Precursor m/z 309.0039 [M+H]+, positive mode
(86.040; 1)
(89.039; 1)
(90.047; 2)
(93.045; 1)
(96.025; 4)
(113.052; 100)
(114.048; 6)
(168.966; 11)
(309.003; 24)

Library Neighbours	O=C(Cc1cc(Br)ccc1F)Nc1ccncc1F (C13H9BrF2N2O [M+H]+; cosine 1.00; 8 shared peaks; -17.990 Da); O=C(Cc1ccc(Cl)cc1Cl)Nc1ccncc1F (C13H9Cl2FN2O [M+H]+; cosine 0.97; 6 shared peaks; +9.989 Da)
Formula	C13H10BrFN2O
Fragments	113.052 C5H6FN2+, 96.025 C5H3FN+
Smiles	O=C(Cc1cccc(Br)c1)Nc1ccncc1F
Instrument	Bruker timsTOF Pro 2
Collision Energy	20/40/60 eV combined
Ccs	162.8
